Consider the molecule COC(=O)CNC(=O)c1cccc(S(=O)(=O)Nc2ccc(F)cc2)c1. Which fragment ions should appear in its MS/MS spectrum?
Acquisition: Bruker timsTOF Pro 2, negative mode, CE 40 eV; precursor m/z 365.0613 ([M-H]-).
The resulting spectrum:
98.996, 6
109.034, 7
110.041, 53
115.043, 6
131.038, 12
132.046, 7
147.032, 9
159.032, 100
174.003, 7
195.000, 7
241.079, 11
249.028, 37
275.031, 13
289.046, 9
305.041, 14
365.061, 6
